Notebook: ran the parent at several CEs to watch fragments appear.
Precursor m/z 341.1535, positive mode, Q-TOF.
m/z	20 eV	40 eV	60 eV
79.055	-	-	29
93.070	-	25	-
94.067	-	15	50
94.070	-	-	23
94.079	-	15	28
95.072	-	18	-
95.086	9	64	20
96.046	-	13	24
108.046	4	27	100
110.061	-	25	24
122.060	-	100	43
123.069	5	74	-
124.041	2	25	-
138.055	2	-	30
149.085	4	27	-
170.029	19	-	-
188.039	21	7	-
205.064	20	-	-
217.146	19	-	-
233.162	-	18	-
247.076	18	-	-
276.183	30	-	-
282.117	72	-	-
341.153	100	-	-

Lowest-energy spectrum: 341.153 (C16H25N2O4S+) on top. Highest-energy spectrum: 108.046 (C6H6NO+) on top.
Adduct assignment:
[M+H]+
Which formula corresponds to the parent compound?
C16H24N2O4S
Give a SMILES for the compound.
CC(=O)N1CC2(C1)C(C(=O)NC1CC3(CCC3)C1)CCS2(=O)=O
Which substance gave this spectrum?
2-acetyl-5,5-dioxo-N-{spiro[3.3]heptan-2-yl}-5lambda6-thia-2-azaspiro[3.4]octane-8-carboxamide
